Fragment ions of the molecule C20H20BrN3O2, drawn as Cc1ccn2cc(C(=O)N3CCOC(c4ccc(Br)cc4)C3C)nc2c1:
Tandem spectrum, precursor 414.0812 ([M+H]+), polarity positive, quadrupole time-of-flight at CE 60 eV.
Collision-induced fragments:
77.040 18
79.055 3
104.050 27
116.063 4
131.061 68
158.072 21
159.056 100
Ion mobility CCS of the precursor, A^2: 188.1
